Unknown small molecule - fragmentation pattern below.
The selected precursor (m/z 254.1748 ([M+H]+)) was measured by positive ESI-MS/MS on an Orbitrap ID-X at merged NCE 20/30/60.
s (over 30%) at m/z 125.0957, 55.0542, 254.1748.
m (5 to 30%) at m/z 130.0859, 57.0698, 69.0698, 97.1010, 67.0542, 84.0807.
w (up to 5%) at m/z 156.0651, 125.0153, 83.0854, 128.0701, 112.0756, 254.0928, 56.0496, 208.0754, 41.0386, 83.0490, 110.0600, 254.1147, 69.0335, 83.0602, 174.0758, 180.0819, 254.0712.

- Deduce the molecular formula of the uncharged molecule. C14H23NO3
- Which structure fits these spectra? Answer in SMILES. CC1(C)C(C(=O)N2CCC(C(=O)O)CC2)C1(C)C
